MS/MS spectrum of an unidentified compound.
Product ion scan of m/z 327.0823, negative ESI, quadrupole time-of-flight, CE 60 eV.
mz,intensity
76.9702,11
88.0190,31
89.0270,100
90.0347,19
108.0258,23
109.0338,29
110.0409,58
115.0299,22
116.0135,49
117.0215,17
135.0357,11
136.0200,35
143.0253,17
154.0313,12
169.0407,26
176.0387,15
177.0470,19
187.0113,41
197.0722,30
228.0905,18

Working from [M-H]-: M = 327.0823 + 1.0073 = 328.0896 Da.
76 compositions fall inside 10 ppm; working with C14H17FN2O4S (+0.8 ppm; RDBE 7).
Taking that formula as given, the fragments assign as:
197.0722 C12H9N2O-, loss of C2H7FO3S
187.0113 C7H6FNO2S-, loss of C7H10NO2
169.0407 C10H5N2O-, loss of C4H11FO3S
136.0200 C7H3FNO-, loss of C7H13NO3S
116.0135 C7H2NO-, loss of C7H14FNO3S
110.0409 C6H5FN-, loss of C8H11NO4S
108.0258 C6H3FN-, loss of C8H13NO4S
89.0270 C6H3N-, loss of C8H13FNO4S
88.0190 C6H2N-, loss of C8H14FNO4S
Give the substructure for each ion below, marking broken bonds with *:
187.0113 *c1ccc(F)c(NS(C)(=O)=O)c1
136.0200 *Nc1cc(C(*)=O)ccc1F
110.0409 *Nc1cc(*)ccc1F
108.0258 *Nc1cc(*)ccc1F
The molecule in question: N-(2-fluoro-5-{7-oxa-4-azaspiro[2.5]octane-4-carbonyl}phenyl)methanesulfonamide (C14H17FN2O4S), SMILES C1OCCN(C(=O)c2ccc(F)c(NS(C)(=O)=O)c2)C12CC2.
